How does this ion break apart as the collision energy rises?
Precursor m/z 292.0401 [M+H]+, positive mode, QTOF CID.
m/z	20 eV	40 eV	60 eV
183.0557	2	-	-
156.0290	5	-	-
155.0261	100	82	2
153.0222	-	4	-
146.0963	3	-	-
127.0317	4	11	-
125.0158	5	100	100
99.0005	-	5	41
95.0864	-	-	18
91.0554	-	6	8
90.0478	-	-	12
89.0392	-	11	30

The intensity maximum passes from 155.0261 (C8H8ClO+) at low energy to 125.0158 (C7H6Cl+) at high energy.
Q: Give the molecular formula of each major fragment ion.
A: 155.0261 C8H8ClO+, 127.0317 C7H8Cl+, 125.0158 C7H6Cl+, 99.0005 C5H4Cl+, 95.0864 C7H11+, 90.0478 C7H6+, 89.0392 C7H5+
Q: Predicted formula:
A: C11H14ClNO4S
Q: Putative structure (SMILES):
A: COc1ccc(Cl)cc1CS(=O)(=O)C(C)C(N)=O
